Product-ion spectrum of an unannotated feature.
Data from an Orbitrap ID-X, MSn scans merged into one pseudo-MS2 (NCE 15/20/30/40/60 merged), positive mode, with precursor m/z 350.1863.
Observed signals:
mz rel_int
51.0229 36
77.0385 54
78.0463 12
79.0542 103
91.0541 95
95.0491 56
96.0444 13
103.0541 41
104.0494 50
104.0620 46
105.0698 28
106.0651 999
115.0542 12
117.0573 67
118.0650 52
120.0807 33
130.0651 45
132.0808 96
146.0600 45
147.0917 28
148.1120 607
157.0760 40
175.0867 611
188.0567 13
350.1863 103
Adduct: [M+H]+
Formula: C21H23N3O2
Smiles: c12cc(NCC(=O)N3c4ccccc4CCC3C)ccc1CCNC2=O
